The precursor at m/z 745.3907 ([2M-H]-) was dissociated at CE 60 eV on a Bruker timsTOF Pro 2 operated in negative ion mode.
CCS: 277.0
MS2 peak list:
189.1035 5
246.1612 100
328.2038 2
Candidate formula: C20H27N3O4
What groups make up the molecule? carboxylic acid, amide, tertiary amine, benzene ring
Identify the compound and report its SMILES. O=C(CN1CCCCCC1)Nc1cccc(NC(=O)C2(C(=O)O)CCC2)c1
